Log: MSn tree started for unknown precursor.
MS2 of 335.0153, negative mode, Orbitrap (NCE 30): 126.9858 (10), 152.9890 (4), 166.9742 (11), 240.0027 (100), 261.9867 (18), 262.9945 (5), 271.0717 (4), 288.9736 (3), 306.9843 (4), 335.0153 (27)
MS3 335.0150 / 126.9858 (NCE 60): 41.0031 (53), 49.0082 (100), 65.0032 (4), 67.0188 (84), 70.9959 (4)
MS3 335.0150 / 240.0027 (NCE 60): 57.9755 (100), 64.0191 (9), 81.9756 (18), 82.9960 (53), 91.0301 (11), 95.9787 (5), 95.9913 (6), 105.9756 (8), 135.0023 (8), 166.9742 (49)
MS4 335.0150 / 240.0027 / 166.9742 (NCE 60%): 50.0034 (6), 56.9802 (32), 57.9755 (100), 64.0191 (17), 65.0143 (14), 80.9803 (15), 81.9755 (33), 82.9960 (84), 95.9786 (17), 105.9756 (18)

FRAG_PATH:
C14H11N2O4S2-, minus C5H3O2 gives C9H8N2O2S2-, minus C3H5O2 gives C6H3N2S2-
Precursor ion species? [M-H]-
Top-ranked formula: C14H12N2O4S2
Predicted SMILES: Cc1c(C(=O)OCC)sc(NC(=O)c2ccco2)c1SC#N
